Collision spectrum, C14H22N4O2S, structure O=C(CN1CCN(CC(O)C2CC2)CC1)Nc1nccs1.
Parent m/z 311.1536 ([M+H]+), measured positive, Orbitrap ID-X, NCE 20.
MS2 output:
High [>30%] at m/z 183.1493 [C10H19N2O+] / 311.1537 [C14H23N4O2S+].
Mid [5-30%] at m/z 165.1388 [C10H17N2+] / 193.1337 [C11H17N2O+] / 211.1444 [C11H19N2O2+] / 293.1433 [C14H21N4OS+].
Low [<5%] at m/z 152.1309 [C9H16N2+].
